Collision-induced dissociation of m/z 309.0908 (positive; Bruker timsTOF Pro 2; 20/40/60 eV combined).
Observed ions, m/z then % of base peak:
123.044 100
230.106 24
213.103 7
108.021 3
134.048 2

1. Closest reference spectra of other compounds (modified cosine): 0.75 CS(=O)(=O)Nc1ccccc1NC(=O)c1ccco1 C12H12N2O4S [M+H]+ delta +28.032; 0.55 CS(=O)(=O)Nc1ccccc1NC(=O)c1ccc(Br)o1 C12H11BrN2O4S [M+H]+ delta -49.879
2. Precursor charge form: [M+H]+
3. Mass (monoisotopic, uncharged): 308.0831
4. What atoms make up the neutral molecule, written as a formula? C14H16N2O4S
5. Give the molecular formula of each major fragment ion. 230.106 C13H14N2O2+; 213.103 C13H13N2O+; 123.044 C7H7O2+
6. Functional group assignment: amide, aniline nitrogen, sulfonamide, benzene ring, furan
7. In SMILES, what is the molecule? CCc1ccc(C(=O)Nc2ccccc2NS(C)(=O)=O)o1
